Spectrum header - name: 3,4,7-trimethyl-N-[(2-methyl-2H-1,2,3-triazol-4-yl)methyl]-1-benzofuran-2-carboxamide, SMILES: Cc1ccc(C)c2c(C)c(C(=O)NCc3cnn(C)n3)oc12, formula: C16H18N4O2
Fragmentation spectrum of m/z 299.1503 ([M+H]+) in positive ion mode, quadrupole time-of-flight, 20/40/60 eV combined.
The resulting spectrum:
<5%	129.0709 [C10H9+]
5-30%	256.1455,131.0866 [C10H11+],116.0629 [C9H8+],115.0552 [C9H7+],96.0564 [C4H6N3+],91.0550
>30%	187.0769 [C12H11O2+]
Collision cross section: 172.5
